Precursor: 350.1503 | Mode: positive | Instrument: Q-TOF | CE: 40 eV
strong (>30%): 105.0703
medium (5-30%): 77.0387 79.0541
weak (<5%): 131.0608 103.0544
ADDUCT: [M+H]+
FORMULA: C20H19N3O3
GROUPS: ester, amide, methoxy, benzene ring
SMILES: COC(=O)CN(Cc1ccccc1C)C(=O)c1cnc2ccccc2n1
